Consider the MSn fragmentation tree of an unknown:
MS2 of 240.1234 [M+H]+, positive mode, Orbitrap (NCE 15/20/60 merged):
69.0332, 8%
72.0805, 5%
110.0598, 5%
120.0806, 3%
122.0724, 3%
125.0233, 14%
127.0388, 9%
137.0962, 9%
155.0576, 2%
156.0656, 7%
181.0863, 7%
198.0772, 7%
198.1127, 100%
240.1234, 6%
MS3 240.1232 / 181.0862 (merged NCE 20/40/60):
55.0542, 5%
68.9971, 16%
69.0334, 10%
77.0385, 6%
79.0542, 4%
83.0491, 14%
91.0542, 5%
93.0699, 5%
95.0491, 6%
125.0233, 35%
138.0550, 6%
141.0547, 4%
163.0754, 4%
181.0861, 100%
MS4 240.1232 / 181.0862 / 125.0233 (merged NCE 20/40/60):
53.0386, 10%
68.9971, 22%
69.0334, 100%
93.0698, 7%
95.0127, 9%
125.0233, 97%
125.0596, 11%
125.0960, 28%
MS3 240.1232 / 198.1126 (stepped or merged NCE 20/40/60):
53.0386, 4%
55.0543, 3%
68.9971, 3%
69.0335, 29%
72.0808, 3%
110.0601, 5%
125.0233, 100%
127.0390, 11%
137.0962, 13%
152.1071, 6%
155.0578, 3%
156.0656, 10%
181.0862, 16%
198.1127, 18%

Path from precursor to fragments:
C12H18NO4+, minus C2H5NO gives C10H13O3+, minus C4H8 gives C6H5O3+
C12H18NO4+, minus C2H2O gives C10H16NO3+
Give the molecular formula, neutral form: C12H17NO4
SMILES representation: COc1cc(C(NC(C)=O)C(C)C)oc(=O)c1
Assigned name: Campyrone C
